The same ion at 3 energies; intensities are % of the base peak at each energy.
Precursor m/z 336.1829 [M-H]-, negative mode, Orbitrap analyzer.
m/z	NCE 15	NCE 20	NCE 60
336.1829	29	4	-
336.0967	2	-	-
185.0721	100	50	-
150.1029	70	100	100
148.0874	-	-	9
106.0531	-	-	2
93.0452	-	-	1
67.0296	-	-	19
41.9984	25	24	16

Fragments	185.0721 C11H9N2O-, 67.0296 C3H3N2-, 41.9984 CNO-
Formula	C19H23N5O
Smiles	O=C(NCCc1c[nH]c2ccccc12)N1CCCCC1c1ncc[nH]1
